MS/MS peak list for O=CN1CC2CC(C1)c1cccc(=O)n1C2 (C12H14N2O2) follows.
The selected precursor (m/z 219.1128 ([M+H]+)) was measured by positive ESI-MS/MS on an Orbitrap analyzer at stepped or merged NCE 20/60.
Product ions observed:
{44.0494, 0.24}[C2H6N+] {122.0598, 0.03}[C7H8NO+] {132.0806, 0.02}[C9H10N+]
{146.0599, 0.03}[C9H8NO+] {148.0755, 0.17}[C9H10NO+] {160.0756, 0.10}[C10H10NO+]
{162.0913, 0.04}[C10H12NO+] {219.1130, 1.00}[C12H15N2O2+]
